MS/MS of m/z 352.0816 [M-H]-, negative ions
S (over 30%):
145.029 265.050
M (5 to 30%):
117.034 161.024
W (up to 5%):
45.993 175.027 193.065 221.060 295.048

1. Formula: C19H15NO6
2. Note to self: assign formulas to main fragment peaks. 265.050 C16H9O4-, 161.024 C9H5O3-, 145.029 C9H5O2-, 117.034 C8H5O-, 45.993 NO2-
3. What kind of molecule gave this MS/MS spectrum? Coumarins and derivatives / Hydroxycoumarins
4. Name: Acenocoumarol
5. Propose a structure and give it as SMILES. CC(=O)CC(c1ccc([N+](=O)[O-])cc1)c1c(O)c2ccccc2oc1=O
6. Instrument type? Orbitrap ID-X
7. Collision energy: NCE 60
